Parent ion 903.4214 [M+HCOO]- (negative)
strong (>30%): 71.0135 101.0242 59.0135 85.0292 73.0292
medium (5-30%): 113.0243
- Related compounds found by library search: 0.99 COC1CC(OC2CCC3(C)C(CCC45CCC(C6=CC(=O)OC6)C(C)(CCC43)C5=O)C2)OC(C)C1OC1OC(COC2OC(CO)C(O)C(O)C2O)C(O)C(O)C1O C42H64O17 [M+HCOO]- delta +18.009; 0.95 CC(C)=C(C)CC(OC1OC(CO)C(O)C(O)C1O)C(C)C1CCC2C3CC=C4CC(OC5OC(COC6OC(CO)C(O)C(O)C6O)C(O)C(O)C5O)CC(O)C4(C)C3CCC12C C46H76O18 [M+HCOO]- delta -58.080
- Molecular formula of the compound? C42H66O18
- Characteristic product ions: 113.0243 = hexuronic-acid or hexose ring fragment; 59.0135 = acetate or sugar cross-ring ion
- Classification: Steroid lactones
- Predicted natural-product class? Terpenoids > Steroids
- Substructure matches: lactone, alcohol, methoxy, glycoside, steroid-type tetracycle
- Structure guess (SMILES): COC1C(O)C(OC2CCC3(C)C(CCC4C3CCC3(C)C(C5=CC(=O)OC5)CCC43O)C2)OC(C)C1OC1OC(COC2OC(CO)C(O)C(O)C2O)C(O)C(O)C1O
- State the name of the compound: Thevetin B
- What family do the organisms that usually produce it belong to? Apocynaceae
- Instrument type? Orbitrap ID-X
- Collision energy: NCE 60
